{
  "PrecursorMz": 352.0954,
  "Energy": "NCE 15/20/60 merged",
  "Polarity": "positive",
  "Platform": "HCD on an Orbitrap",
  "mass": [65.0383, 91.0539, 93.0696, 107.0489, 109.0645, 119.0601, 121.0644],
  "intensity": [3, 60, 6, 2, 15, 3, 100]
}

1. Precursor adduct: [M+H]+
2. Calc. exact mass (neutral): 351.0889
3. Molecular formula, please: C15H17N3O5S
4. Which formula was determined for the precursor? C15H18N3O5S+
5. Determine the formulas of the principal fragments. 121.0644 C8H9O+; 109.0645 C7H9O+; 93.0696 C7H9+; 91.0539 C7H7+; 65.0383 C5H5+
6. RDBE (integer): 9
7. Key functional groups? carboxylic acid; methoxy; sulfonamide; benzene ring; pyrazole
8. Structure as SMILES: COc1ccccc1CN(C1CC1)S(=O)(=O)c1[nH]ncc1C(=O)O
